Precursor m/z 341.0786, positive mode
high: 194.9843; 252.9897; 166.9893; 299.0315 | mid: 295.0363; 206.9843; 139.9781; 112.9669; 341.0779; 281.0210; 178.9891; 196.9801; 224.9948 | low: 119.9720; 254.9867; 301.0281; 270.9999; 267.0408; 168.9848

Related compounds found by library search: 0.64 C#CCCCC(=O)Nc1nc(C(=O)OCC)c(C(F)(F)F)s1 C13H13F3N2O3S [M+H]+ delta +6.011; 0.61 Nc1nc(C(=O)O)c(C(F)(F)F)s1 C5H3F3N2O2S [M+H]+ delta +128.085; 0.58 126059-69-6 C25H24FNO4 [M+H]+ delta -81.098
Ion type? [M+H]+
Which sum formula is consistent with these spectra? C12H15F3N2O4S
Neutral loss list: C3H6 (propene) to 299.0315, C2H6O (ethanol) to 295.0363
Propose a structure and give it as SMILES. CCOC(=O)c1nc(NC(=O)COC(C)C)sc1C(F)(F)F
Which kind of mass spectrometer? Bruker timsTOF Pro 2
Collision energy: 20/40/60 eV combined
CCS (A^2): 172.2
